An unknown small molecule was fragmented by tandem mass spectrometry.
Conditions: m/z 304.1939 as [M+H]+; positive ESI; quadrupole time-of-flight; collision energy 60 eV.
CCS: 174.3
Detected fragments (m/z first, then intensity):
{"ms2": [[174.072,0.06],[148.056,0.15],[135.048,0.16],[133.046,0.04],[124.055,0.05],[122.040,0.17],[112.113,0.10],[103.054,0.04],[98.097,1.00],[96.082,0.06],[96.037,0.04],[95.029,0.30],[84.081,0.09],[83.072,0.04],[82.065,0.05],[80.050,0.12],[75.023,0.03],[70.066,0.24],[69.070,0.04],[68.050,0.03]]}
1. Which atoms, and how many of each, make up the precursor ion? C16H23FN5+
2. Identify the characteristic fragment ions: 84.081 = tetrahydropyridinium (piperidine type)
3. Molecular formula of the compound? C16H22FN5
4. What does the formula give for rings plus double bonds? 8
5. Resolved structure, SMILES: CC1CC(NCc2cn(-c3ccc(F)cc3)nn2)CCN1C
6. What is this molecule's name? N-{[1-(4-fluorophenyl)-1H-1,2,3-triazol-4-yl]methyl}-1,2-dimethylpiperidin-4-amine
